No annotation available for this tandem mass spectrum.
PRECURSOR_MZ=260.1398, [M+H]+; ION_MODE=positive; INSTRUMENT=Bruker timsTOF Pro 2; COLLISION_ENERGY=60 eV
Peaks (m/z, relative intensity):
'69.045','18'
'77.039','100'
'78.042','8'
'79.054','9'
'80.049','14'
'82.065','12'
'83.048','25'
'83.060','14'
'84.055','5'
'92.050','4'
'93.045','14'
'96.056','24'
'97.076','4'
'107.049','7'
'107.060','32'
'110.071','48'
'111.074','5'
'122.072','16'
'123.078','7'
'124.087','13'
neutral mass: 259.1321
fragments: 110.071 C5H8N3+, 107.060 C6H7N2+, 96.056 C4H6N3+, 77.039 C6H5+, 69.045 C3H5N2+
diagnostic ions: 77.039 = phenyl
formula: C14H17N3O2
groups: amide; benzene ring; pyrazole
smiles: CC(C)c1c[nH]nc1NC(=O)COc1ccccc1
